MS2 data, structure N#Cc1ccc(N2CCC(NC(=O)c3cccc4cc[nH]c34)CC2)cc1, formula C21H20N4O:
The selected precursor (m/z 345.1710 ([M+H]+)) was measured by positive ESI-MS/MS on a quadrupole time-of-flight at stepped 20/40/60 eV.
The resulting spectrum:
ProductMz	89.039	116.050	144.045	185.108	345.173
height	48	480	999	79	146
annotation	C7H5+	C8H6N+	C9H6NO+	C12H13N2+	C21H21N4O+
CCS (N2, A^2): 188.8
